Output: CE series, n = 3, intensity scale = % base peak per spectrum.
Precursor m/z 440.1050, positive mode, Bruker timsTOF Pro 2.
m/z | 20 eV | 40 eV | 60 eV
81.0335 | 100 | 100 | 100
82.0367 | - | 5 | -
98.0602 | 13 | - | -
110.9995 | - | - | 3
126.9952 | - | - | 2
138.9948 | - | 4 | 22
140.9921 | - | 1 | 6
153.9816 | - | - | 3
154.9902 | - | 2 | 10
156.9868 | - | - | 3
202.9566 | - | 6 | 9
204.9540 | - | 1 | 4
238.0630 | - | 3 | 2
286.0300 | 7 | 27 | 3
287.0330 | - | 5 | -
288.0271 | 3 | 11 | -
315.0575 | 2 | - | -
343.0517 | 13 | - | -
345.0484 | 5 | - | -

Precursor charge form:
[M+H]+
Write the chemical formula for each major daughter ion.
343.0517 C14H16ClN2O4S+, 286.0300 C12H13ClNO3S+, 138.9948 C7H4ClO+, 98.0602 C5H8NO+, 81.0335 C5H5O+
What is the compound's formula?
C19H22ClN3O5S
Predicted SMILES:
O=C(CNC(=O)c1cc(S(=O)(=O)N2CCCCC2)ccc1Cl)NCc1ccco1
